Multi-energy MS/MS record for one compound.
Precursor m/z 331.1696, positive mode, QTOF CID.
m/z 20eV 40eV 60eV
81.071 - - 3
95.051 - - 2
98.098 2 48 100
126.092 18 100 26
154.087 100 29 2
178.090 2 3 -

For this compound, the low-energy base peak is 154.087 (C8H12NO2+) and the high-energy base peak is 98.098 (C6H12N+).
1. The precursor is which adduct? [M+H]+
2. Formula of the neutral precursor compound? C15H26N2O4S
3. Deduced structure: N1(C(=O)CN2CCCCCC2=O)CCCC(CS(C)(=O)=O)C1
